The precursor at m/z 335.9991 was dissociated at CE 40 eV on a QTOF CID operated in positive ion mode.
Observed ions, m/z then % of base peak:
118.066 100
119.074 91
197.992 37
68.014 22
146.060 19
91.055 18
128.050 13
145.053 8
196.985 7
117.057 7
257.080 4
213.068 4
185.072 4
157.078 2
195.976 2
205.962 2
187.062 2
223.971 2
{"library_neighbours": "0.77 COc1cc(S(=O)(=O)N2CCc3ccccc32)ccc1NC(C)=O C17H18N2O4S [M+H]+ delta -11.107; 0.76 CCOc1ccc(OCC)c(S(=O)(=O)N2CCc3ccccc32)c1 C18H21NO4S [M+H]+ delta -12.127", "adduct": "[M+H]+", "formula": "C13H10BrN3O3", "fragments": "197.992 C8H9BrN+; 119.074 C8H9N+; 118.066 C8H8N+", "diagnostic_ions": "91.055 = benzyl/tropylium", "smiles": "NC(=O)c1cc(C(=O)N2CCc3cccc(Br)c32)on1"}
